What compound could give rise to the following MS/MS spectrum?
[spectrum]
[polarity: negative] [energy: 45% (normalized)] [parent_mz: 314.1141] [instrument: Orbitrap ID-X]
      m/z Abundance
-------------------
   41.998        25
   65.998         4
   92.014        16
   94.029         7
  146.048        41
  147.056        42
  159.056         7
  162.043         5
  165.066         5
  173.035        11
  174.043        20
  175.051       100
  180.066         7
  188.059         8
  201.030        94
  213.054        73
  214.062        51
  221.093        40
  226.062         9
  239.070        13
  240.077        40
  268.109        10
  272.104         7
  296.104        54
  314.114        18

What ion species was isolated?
[M-H]-
Which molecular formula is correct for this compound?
C16H17N3O4
Connectivity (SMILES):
Cc1nc(-c2ccco2)[nH]c(=O)c1C(=O)N1CCC2CC2(O)C1
